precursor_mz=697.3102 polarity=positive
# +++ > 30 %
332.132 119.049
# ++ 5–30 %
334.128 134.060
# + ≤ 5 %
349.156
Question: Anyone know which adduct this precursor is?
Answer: [2M+H]+
Question: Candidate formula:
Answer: C18H24N2O3S
Question: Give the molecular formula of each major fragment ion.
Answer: 332.132 C18H22NO3S+; 134.060 C8H8NO+; 119.049 C8H7O+
Question: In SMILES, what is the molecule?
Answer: CC1(C)C2CCC13CS(=O)(=O)N(Cc1cccc(C(N)=O)c1)C3C2
Question: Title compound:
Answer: 3-{[(1S,5R,7R)-10,10-dimethyl-3,3-dioxo-3lambda6-thia-4-azatricyclo[5.2.1.0,1,5]decan-4-yl]methyl}benzamide
Question: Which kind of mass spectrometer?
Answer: Bruker timsTOF Pro 2
Question: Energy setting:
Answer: 60 eV
Question: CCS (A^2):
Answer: 260.6
